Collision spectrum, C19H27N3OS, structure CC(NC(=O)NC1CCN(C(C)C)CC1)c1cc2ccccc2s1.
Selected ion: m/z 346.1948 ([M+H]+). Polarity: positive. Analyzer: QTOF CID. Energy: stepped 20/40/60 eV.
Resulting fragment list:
# tall
161.043 [C10H9S+]; 346.196 [C19H28N3OS+]; 128.063; 126.128 [C8H16N+]
# medium
143.155 [C8H19N2+]; 169.134 [C9H17N2O+]; 84.081 [C5H10N+]; 117.070; 163.040
# short
115.054; 127.087 [C6H11N2O+]; 127.054; 186.160 [C9H20N3O+]
